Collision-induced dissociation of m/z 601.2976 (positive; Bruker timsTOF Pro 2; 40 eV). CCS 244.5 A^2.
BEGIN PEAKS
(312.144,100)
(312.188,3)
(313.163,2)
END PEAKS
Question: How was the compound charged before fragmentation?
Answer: [2M+Na]+
Question: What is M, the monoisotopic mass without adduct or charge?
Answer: 289.1539
Question: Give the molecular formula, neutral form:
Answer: C14H19N5O2
Question: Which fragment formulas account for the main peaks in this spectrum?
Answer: 312.144 C14H19N5NaO2+
